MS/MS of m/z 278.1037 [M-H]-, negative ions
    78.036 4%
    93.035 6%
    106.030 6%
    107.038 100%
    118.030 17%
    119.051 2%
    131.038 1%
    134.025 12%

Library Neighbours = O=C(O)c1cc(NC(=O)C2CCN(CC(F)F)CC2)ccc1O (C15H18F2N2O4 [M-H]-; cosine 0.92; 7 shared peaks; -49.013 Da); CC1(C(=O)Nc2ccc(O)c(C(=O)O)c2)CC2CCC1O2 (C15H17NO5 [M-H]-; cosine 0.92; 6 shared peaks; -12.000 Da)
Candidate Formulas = C14H17NO5 (+1.1 ppm), C7H14F5N5O (-3.1 ppm), C15H18FNOS (+6.0 ppm), C13H18N3O2P (-9.6 ppm), C12H16F3NO3 (+9.8 ppm); 17 CHNOPSFCl formulas within 10 ppm
Formula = C14H17NO5
Fragments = 134.025 C7H4NO2-; 118.030 C7H4NO-; 107.038 C6H5NO-; 106.030 C6H4NO-; 93.035 C6H5O-
Smiles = O=C(CCC1CCCO1)Nc1ccc(O)c(C(=O)O)c1
Instrument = Bruker timsTOF Pro 2
Collision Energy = 60 eV
Ccs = 164.2
